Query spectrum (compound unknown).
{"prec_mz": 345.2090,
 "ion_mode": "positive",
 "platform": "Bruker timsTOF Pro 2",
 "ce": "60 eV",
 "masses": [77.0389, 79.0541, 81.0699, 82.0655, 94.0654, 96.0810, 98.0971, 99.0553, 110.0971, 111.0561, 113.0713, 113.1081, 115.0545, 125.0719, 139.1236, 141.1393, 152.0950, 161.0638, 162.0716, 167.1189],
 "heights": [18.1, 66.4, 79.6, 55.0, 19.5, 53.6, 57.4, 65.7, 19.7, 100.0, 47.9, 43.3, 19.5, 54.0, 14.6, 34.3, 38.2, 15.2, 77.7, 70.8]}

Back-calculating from [M+H]+, 345.2090 - 1.0073 yields a neutral mass of 344.2017 Da.
Tolerance 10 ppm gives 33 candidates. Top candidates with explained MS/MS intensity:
C19H25FN4O +1.4 ppm, 100%
C16H26F2N4O2 -1.9 ppm, 90%
C11H24N10O3 -4.5 ppm, 98%
C14H28N6O2S +6.6 ppm, 98%
The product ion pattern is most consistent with C19H25FN4O (mass error +1.4 ppm, RDBE 9).
The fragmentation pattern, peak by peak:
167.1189 C9H15N2O+, loss of C10H11FN2
162.0716 C10H9FN+, loss of C9H17N3O
111.0561 C5H7N2O+, loss of C14H19FN2
99.0553 C4H7N2O+, loss of C15H19FN2
98.0971 C6H12N+, loss of C13H14FN3O
81.0699 C6H9+, loss of C13H17FN4O
79.0541 C6H7+, loss of C13H19FN4O
Correct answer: CN1C2CCC1CN(C(=O)NCCc1c[nH]c3ccc(F)cc13)CC2 with formula C19H25FN4O
Because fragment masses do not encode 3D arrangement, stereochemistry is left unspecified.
